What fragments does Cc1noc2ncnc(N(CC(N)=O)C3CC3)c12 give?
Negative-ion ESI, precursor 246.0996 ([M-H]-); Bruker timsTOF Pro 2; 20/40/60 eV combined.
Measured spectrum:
mz[78.0348]=3 <C5H4N->
mz[94.0412]=5 <C4H4N3->
mz[106.0412]=31 <C5H4N3->
mz[121.0402]=3
mz[122.0359]=27 <C5H4N3O->
mz[149.0471]=100 <C6H5N4O->
mz[161.0113]=13
mz[219.0889]=8 <C10H11N4O2->
mz[246.0999]=74 <C11H12N5O2->
